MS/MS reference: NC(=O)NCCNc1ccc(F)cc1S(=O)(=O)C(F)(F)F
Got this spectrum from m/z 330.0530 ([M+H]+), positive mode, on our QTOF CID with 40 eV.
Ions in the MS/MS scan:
(87.0561,100) (110.0531,3) (122.0406,25) (124.0562,84) (136.0562,20) (137.0640,42) (180.0700,24) (270.0213,7)
